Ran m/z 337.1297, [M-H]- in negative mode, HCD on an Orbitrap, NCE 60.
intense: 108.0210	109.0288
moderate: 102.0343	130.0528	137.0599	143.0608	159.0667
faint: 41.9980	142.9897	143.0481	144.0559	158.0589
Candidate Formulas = C10H22N6O5S (-0.8 ppm), C18H18N4O3 (-2.7 ppm), C8H19ClF4N8 (+3.7 ppm); 28 CHNOPSFCl formulas within 5 ppm
Formula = C18H18N4O3
Fragments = 159.0667 C8H7N4-, 143.0608 C9H7N2-, 143.0481 C8H5N3-, 137.0599 C8H9O2-, 130.0528 C8H6N2-, 109.0288 C6H5O2-, 102.0343 C7H4N-
Groups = amide; benzene ring
Smiles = CCOc1ccccc1OCC(=O)NN=C1N=C(N)c2ccccc21
